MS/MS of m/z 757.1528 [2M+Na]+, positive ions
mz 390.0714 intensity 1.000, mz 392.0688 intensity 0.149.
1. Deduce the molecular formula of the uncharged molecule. C19H17N3OS2
2. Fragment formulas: 390.0714 C19H17N3NaOS2+
3. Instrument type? Bruker timsTOF Pro 2
4. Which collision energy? 40 eV
5. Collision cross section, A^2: 267.5
